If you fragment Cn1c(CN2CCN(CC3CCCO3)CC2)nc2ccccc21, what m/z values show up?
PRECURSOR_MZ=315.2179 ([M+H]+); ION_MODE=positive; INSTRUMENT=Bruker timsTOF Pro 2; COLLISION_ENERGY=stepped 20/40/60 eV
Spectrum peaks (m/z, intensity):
70.066[5] C4H8N+; 83.061[4] C4H7N2+; 97.077[14] C5H9N2+; 98.084[51] C5H10N2+; 113.108[11] C6H13N2+; 140.108[4] C8H14NO+; 145.077[24] C9H9N2+; 168.126[8] C9H16N2O+; 183.150[75] C10H19N2O+; 315.219[100] C18H27N4O+
